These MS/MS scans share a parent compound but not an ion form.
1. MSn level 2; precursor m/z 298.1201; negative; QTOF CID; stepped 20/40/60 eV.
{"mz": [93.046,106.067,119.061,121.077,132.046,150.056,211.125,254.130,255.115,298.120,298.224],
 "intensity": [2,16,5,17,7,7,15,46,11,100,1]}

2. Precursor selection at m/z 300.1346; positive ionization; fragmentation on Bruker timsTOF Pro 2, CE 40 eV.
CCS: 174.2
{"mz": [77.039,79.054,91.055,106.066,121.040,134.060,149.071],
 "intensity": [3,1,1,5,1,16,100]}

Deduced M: 299.1274 from 298.1201 as [M-H]-, 299.1273 from 300.1346 as [M+H]+.
{"formula": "C16H17N3O3", "fragments": "from the [M-H]- precursor, 254.130 C15H16N3O-; 150.056 C8H8NO2-; 132.046 C8H6NO-; 121.077 C7H9N2-; 106.067 C7H8N-", "smiles": "Cc1cc(C(=O)O)ccc1NC(=O)c1n[nH]c2c1CCCC2"}
